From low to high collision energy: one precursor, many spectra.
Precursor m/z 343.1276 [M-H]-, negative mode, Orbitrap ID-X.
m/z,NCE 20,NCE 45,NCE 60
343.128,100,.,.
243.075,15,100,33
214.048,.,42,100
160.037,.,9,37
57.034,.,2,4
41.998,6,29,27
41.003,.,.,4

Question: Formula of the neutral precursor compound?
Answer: C16H19F3N2O3
Question: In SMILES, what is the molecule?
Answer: CC(C)(C)OC(=O)N1CC(C(=O)Nc2cccc(C(F)(F)F)c2)C1
